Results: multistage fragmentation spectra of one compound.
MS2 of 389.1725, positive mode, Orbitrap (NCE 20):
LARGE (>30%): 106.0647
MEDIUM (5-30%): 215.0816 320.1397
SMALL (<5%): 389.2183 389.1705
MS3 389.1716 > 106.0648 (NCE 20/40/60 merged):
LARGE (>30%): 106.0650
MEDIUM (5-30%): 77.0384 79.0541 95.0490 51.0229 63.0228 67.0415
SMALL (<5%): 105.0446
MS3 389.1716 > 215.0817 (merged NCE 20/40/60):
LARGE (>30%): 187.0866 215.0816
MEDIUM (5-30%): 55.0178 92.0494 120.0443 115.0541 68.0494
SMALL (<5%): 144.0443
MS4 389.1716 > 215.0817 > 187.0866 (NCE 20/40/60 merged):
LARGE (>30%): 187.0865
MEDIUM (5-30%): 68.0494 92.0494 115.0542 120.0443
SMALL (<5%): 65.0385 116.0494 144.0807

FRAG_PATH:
C21H21N6O2+ -(C14H13N5O2)-> C7H8N+
C21H21N6O2+ -(C9H10N4)-> C12H11N2O2+ -(CO)-> C11H11N2O+
{"adduct": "[M+H]+", "formula": "C21H20N6O2", "smiles": "O=C(CCCc1nc(=O)c2ccccc2[nH]1)Nc1ccc(Cn2cncn2)cc1"}
